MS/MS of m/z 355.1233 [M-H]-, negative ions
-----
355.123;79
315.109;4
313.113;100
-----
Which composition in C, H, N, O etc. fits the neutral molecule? C17H22ClFN2O3. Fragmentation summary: 313.113 C15H19ClFN2O2-. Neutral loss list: C2H2O (ketene) to 313.113. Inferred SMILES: Clc1cc(F)ccc1CN1CCCC(N(CC(=O)O)C(C)=O)CC1. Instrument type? Bruker timsTOF Pro 2. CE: 20 eV. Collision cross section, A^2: 182.7.
